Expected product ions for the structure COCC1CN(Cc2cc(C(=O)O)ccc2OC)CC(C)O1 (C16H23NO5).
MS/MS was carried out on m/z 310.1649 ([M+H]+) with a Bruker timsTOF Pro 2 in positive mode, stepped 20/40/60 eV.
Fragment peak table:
STRONG (30-100%) at m/z 107.050 [C7H7O+], 135.045 [C8H7O2+], 165.055 [C9H9O3+], 310.166 [C16H24NO5+].
MEDIUM (5-30%) at m/z 77.039 [C6H5+], 79.055 [C6H7+], 91.055 [C7H7+].
WEAK (0-5%) at m/z 163.050.
